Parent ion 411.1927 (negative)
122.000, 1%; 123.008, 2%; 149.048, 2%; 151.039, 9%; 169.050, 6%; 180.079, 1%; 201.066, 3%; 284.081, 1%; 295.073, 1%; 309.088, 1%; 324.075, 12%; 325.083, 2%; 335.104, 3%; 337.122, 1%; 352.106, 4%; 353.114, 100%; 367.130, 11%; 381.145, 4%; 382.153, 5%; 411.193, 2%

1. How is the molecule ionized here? [M-H]-
2. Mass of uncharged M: 412.1998
3. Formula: C23H28N2O5
4. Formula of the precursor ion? C23H27N2O5-
5. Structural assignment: CCOc1cc(C(=O)Nc2cccc(N3CCCC3=O)c2)cc(OCC)c1OCC
6. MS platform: Orbitrap ID-X
7. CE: NCE 45
